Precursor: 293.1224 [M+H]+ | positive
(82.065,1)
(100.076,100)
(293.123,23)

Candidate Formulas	C13H19ClF2N2O (-0.9 ppm), C11H15F3N4O2 (+1.4 ppm), C12H20O8 (-2.4 ppm), C14H22F2S2 (+6.9 ppm); 28 CHNOPSFCl formulas within 10 ppm
Formula	C11H15F3N4O2
Fragments	100.076 C5H10NO+
Smiles	CC1OCCNC1C(=O)Nc1cnn(CC(F)(F)F)c1
Instrument	Bruker timsTOF Pro 2
Collision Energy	20 eV
Ccs	162.3
